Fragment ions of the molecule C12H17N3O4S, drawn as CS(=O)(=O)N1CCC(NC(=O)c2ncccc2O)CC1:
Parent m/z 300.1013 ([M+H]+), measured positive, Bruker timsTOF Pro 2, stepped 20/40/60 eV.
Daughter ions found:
strong (>30%): 84.081 [C5H10N+] 162.059 [C6H12NO2S+] 300.102 [C12H18N3O4S+]
medium (5-30%): 94.029 [C5H4NO+] 108.012 [C2H6NO2S+] 122.024 [C6H4NO2+] 139.050 [C6H7N2O2+] 179.086 [C6H15N2O2S+]
weak (<5%): 82.065 [C5H8N+] 83.073 [C5H9N+] 164.055
Ion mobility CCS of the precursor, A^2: 159.7
